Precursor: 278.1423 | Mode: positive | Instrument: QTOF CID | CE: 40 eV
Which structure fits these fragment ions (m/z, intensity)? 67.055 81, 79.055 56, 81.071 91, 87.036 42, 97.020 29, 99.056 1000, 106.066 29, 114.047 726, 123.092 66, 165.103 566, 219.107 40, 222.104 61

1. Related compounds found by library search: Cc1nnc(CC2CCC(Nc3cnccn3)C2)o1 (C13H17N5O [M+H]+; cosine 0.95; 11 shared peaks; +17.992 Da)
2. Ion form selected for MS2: [M+H]+
3. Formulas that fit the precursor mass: C13H19N5S (-3.9 ppm), C13H16FN5O (+4.1 ppm), C12H20FNO5 (+8.9 ppm); 14 CHNOPSFCl formulas within 10 ppm
4. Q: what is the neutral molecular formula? C13H16FN5O
5. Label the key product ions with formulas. 165.103 C9H13N2O+; 114.047 C4H5FN3+; 99.056 C4H7N2O+
6. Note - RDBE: 8
7. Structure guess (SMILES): Cc1nnc(CC2CCC(Nc3ncc(F)cn3)C2)o1
